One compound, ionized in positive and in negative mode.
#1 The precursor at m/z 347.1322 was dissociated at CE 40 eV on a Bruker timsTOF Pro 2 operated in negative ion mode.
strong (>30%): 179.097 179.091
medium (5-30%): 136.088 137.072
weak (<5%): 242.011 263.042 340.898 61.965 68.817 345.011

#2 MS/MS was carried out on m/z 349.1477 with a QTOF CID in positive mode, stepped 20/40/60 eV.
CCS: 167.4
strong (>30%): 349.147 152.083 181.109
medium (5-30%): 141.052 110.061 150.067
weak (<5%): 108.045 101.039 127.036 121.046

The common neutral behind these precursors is 348.1395 from 347.1322 as [M-H]-; 348.1404 from 349.1477 as [M+H]+.
1. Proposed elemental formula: C17H18F2N4O2
2. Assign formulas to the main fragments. from the [M+H]+ precursor, 141.052 C8H7F2+; 127.036 C7H5F2+; 101.039 C8H5+
3. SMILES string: Nc1nc(O)cc(C2CCN(C(=O)CCc3cccc(F)c3F)C2)n1
4. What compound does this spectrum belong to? 1-[3-(2-amino-6-hydroxypyrimidin-4-yl)pyrrolidin-1-yl]-3-(2,3-difluorophenyl)propan-1-one
